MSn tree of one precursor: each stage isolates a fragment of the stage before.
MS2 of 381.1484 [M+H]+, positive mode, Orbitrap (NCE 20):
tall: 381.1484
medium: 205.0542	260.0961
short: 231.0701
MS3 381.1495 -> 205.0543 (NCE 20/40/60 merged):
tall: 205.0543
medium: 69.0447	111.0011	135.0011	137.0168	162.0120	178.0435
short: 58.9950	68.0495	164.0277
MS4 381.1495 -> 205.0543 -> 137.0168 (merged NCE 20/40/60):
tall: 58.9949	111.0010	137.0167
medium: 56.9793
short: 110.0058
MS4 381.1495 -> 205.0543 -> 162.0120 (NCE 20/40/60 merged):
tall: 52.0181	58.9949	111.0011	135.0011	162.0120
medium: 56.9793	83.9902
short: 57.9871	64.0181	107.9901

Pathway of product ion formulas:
C19H21N6OS+ -(C10H12N2O)-> C9H9N4S+ -(C2H5N)-> C7H4N3S+
Formula: C19H20N6OS
Smiles: O=C(CN1CCN(c2ccnc(-c3nccs3)n2)CC1)Nc1ccccc1
